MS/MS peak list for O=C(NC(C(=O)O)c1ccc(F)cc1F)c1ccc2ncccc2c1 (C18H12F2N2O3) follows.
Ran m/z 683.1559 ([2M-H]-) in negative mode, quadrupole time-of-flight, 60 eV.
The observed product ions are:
s over 30% | 277.078 [C17H10FN2O-]
m 5 to 30% | 120.025 [C7H3FN-]	275.063 [C17H8FN2O-]	222.072	249.084 [C16H10FN2-]	128.050 [C9H6N-]
w up to 5% | 250.068	257.072 [C17H9N2O-]
CCS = 250.7
